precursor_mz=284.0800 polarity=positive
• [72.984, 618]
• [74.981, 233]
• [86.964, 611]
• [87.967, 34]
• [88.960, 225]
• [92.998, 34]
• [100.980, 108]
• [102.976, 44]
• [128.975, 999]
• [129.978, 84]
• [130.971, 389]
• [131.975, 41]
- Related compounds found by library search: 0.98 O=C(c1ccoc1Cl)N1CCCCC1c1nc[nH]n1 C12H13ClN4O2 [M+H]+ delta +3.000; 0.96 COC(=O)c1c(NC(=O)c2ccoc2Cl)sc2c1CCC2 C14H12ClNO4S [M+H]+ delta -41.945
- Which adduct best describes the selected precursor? [M+H]+
- What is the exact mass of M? 283.0724
- Formula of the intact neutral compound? C12H14ClN3O3
- Proposed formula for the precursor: C12H15ClN3O3+
- What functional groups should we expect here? amide, urea, piperidine, furan, aryl chloride
- Tentative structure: CN1C(=O)NC2CN(C(=O)c3ccoc3Cl)CCC21
- Proposed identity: (3aR,7aS)-5-(2-chlorofuran-3-carbonyl)-1-methyl-octahydro-1H-imidazo[4,5-c]pyridin-2-one
- Which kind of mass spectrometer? Bruker timsTOF Pro 2
- Energy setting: 60 eV
- CCS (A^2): 155.8
